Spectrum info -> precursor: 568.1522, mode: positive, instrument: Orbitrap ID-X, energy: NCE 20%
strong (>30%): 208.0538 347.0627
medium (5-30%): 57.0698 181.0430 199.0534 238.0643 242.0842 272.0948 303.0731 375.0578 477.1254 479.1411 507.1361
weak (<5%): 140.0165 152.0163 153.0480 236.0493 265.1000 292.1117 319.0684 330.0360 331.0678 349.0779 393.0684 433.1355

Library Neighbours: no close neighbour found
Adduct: [M+H]+
Neutral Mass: 567.1458
Formula: C23H29N5O8S2
Class: Lactams / Beta lactams
Groups: ester; amide; lactam; carbamate; thioether; thiazole
Smiles: CCC=C(C(=O)NC1C(=O)N2C(C(=O)OCOC(=O)C(C)(C)C)=C(COC(N)=O)CSC12)c1csc(N)n1
Name: Cefcapene pivoxil
